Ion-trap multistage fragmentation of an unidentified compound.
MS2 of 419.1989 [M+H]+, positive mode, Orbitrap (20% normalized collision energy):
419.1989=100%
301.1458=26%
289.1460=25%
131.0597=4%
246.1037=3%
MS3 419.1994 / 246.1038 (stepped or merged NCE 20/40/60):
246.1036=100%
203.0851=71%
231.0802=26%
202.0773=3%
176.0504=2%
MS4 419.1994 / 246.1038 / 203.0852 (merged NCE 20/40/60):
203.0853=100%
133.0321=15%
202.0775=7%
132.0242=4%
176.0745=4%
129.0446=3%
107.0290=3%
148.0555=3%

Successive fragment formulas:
C23H24FN6O+, minus C10H11N3 gives C13H13FN3O+, minus C2H3O gives C11H10FN3+
{"formula": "C23H23FN6O", "smiles": "COc1ccc(-c2ncnc(N3CCN(Cc4nc5ccccc5[nH]4)CC3)c2F)cc1"}
